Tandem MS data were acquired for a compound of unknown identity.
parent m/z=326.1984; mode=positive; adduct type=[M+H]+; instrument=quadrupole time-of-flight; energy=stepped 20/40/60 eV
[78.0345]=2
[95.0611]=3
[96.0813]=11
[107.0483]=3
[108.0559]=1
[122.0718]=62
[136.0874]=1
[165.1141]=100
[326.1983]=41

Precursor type [M+H]+; M(neutral) = 326.1984 - 1.0073 = 325.1911 Da.
Elemental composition C18H23N5O (+2.7 ppm, RDBE 10), picked from 21 formulas within 10 ppm.
Fragment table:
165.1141 C8H13N4+, loss of C10H11NO
122.0718 C6H8N3+, loss of C12H16N2O
96.0813 C6H10N+, loss of C12H14N4O
Product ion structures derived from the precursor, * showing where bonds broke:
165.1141 *CN1CCC(c2nnc[nH]2)CC1
96.0813 *CN1CCC(*)CC1
Candidate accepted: CC1Cc2ccccc2N1C(=O)CN1CCC(c2nnc[nH]2)CC1, C18H23N5O.
Stereochemical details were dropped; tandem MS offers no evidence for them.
